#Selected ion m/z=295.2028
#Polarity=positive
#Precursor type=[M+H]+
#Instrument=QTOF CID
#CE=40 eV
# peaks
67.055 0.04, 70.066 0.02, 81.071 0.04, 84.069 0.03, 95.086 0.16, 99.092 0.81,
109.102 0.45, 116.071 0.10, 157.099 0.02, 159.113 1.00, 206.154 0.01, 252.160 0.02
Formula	C16H26N2O3
Fragments	159.113 C7H15N2O2+; 116.071 C5H10NO2+; 109.102 C8H13+; 99.092 C5H11N2+; 95.086 C7H11+
Rdbe	5
Groups	ester; amide; methoxy; tertiary amine; piperazine
Smiles	COC(=O)CN1CCN(C(=O)CC2CC3CCC2C3)CC1
